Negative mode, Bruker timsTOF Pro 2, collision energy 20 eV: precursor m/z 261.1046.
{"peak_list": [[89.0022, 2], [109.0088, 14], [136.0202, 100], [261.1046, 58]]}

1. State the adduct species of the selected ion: [M-H]-
2. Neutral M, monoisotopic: 262.1118
3. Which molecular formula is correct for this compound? C14H15FN2O2
4. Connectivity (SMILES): O=c1c2c(F)ccc(O)c2cnn1C1CCCCC1
5. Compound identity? 2-cyclohexyl-8-fluoro-5-hydroxy-1,2-dihydrophthalazin-1-one
